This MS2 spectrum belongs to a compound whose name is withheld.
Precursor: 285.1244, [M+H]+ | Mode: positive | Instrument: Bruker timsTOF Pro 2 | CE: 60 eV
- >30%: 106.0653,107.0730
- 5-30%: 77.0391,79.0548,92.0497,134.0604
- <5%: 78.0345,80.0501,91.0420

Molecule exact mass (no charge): 284.1161. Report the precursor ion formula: C16H17N2O3+. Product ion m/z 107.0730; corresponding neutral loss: C9H8NO3. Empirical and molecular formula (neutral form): C16H16N2O3. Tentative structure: Cc1ccc(CC(=O)Nc2ccc(C(=O)O)c(C)c2)cn1.
